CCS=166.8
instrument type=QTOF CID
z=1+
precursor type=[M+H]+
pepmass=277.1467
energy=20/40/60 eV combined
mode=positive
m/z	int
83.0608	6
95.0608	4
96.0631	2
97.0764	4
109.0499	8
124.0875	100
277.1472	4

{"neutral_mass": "276.1386", "candidate_formulas": "C14H17FN4O (+2.8 ppm), C13H21FO5 (+7.7 ppm), C11H21FN4OS (-9.4 ppm); 17 CHNOPSFCl formulas within 10 ppm", "formula": "C14H17FN4O", "fragments": "95.0608 C5H7N2+; 83.0608 C4H7N2+", "smiles": "CC(Nc1cnn(C)c1)C(=O)NCc1ccccc1F"}
